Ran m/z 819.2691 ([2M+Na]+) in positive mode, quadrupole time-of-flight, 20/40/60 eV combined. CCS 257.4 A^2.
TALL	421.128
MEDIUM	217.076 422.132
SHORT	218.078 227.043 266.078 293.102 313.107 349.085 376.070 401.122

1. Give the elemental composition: C20H19FN4O4
2. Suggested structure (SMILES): CN(C)C(=O)c1cc(NCc2noc(C3COc4ccccc4O3)n2)ccc1F
